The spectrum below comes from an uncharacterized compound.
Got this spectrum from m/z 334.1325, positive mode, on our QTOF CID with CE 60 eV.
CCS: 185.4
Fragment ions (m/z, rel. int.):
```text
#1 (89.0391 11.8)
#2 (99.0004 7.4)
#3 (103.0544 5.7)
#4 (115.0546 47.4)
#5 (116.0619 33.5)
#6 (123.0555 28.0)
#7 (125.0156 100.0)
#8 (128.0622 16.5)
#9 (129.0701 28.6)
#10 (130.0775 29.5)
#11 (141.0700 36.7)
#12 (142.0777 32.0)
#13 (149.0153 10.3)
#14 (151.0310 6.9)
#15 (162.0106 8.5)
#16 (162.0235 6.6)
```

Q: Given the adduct [M+H]+, what is the neutral mass? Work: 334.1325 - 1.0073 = 333.1252 Da.
Elemental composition C17H20ClN3O2 (+2.5 ppm, RDBE 9), picked from 59 formulas within 10 ppm.
Sub-formulas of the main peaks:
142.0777 C11H10+, loss of C6H11ClN3O2
141.0700 C11H9+, loss of C6H12ClN3O2
130.0775 C10H10+, loss of C7H11ClN3O2
129.0701 C10H9+, loss of C7H12ClN3O2
128.0622 C10H8+, loss of C7H13ClN3O2
125.0156 C7H6Cl+, loss of C10H15N3O2; chlorobenzyl
123.0555 C6H7N2O+, loss of C11H14ClNO
116.0619 C9H8+, loss of C8H13ClN3O2
115.0546 C9H7+, loss of C8H14ClN3O2
Fragment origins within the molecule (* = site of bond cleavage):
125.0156 *C(*)c1ccc(Cl)cc1
123.0555 *C(=O)c1c(C)cnn1C
Matched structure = [(3S,4R)-4-(4-chlorophenyl)-1-(1,4-dimethyl-1H-pyrazole-5-carbonyl)pyrrolidin-3-yl]methanol, C17H20ClN3O2, Cc1cnn(C)c1C(=O)N1CC(CO)C(c2ccc(Cl)cc2)C1
